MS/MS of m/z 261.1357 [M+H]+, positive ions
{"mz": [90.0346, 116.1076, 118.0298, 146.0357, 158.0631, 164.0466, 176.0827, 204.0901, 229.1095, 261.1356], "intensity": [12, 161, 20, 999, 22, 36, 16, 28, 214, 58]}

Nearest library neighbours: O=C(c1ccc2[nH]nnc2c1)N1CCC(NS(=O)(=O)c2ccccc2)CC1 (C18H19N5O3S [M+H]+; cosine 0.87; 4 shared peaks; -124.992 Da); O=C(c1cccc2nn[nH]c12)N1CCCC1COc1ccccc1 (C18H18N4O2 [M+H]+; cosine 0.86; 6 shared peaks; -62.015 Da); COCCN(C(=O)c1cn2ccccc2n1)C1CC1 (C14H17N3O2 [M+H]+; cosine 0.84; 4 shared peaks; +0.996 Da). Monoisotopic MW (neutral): 260.1273. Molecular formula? C13H16N4O2. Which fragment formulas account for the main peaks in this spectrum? 229.1095 C12H13N4O+; 146.0357 C7H4N3O+; 116.1076 C6H14NO+. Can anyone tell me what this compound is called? N-cyclopropyl-N-(2-methoxyethyl)-1H-1,2,3-benzotriazole-7-carboxamide. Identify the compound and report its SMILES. COCCN(C(=O)c1cccc2nn[nH]c12)C1CC1. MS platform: Bruker timsTOF Pro 2. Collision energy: 20 eV. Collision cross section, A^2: 156.1.
